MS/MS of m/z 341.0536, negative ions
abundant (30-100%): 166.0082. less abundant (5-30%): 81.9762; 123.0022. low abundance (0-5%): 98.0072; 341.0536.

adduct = [M-H]-
neutral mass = 342.0609
candidate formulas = C16H14N4OS2 (-0.1 ppm), C10H14ClF3N6S (-9.5 ppm), C8H17ClF2N2O8 (-9.6 ppm); 118 CHNOPSFCl formulas within 10 ppm
formula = C16H14N4OS2
smiles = Cc1nscc1C(=O)Nc1nnc(C2(c3ccccc3)CC2)s1
instrument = Bruker timsTOF Pro 2
collision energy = 40 eV
ccs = 186.4
